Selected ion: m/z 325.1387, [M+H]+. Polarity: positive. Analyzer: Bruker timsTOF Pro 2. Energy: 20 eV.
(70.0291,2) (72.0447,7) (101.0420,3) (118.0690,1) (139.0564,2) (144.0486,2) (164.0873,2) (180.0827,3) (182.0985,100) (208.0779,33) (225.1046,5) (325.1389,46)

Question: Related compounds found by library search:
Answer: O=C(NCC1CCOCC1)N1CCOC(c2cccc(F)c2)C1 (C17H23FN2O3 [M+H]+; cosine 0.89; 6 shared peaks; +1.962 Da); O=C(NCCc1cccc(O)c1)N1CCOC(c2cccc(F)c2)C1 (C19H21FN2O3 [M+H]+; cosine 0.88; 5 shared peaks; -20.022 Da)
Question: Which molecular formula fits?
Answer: C16H21FN2O2S
Question: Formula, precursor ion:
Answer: C16H22FN2O2S+
Question: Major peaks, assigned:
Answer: 208.0779 C11H11FNO2+; 182.0985 C10H13FNO+; 72.0447 C3H6NO+
Question: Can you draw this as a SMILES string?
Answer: O=C(NC1CCSCC1)N1CCOC(c2ccccc2F)C1
